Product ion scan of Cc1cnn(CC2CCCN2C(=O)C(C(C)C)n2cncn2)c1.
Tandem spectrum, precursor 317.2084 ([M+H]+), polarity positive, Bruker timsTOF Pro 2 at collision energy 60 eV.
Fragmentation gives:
67.0550 7 (C5H7+) | 82.0402 13 (C3H4N3+) | 82.0652 15 (C5H8N+) | 83.0492 6 (C5H7O+) | 84.0811 100 (C5H10N+) | 95.0605 6 (C5H7N2+) | 110.0481 8 | 112.0760 24 (C6H10NO+) | 124.0877 9 (C6H10N3+) | 136.0868 13 (C7H10N3+) | 166.1245 8 (C10H16NO+) | 191.0944 14 (C9H11N4O+)
CCS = 176.4
